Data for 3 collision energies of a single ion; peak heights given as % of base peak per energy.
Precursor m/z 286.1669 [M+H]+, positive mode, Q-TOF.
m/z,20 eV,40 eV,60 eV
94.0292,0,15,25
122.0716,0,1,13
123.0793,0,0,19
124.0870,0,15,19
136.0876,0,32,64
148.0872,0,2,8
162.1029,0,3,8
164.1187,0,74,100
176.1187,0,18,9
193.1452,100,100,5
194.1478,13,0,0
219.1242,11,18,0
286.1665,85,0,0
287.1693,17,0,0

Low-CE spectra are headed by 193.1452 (C10H17N4+); high-CE spectra are headed by 164.1187 (C9H14N3+).
What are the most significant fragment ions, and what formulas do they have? 219.1242 C11H15N4O+; 193.1452 C10H17N4+; 176.1187 C10H14N3+; 164.1187 C9H14N3+; 136.0876 C7H10N3+; 124.0870 C6H10N3+; 122.0716 C6H8N3+; 94.0292 C5H4NO+
What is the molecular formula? C15H19N5O
Which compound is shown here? 1-(1H-pyrrole-2-carbonyl)-3-{5H,6H,7H-pyrrolo[2,1-c][1,2,4]triazol-3-yl}piperidine
Structure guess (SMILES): O=C(c1ccc[nH]1)N1CCCC(c2nnc3n2CCC3)C1
